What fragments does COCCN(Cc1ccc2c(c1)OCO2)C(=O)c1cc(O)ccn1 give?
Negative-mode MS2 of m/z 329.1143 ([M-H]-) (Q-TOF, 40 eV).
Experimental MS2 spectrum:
94.030 / 999 C5H4NO-, 93.022 / 107 C5H3NO-, 148.040 / 83 C8H6NO2-, 225.043 / 51, 271.072 / 50 C14H11N2O4-, 297.088 / 49 C16H13N2O4-, 226.050 / 31 C13H8NO3-, 254.046 / 27 C14H8NO4-, 251.083 / 23 C15H11N2O2-
